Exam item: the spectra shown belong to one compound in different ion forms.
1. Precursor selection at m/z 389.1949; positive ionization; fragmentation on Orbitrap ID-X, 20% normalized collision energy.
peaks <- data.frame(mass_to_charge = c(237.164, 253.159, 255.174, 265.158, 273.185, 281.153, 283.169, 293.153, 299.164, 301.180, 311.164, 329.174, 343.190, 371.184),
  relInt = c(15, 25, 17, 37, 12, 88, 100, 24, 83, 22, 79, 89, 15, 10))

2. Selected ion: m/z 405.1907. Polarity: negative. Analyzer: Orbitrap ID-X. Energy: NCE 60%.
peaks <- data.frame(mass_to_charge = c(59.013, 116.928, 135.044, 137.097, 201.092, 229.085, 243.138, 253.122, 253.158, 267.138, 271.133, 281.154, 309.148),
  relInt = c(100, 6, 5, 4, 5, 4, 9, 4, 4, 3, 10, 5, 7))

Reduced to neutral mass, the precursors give 406.1982 from 389.1949 as [M+H-H2O]+, 406.1980 from 405.1907 as [M-H]-.
{"formula": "C22H30O7", "fragments": "from the [M-H]- precursor, 309.148 C20H21O3-, 281.154 C19H21O2-, 271.133 C17H19O3-, 243.138 C16H19O2-, 59.013 C2H3O2-", "smiles": "C=C1C(=O)C23C(O)C1CCC2C12COC3(O)C(O)C1C(C)(C)CCC2OC(C)=O", "name": "Lasiokaurin", "main_genus": "Isodon"}
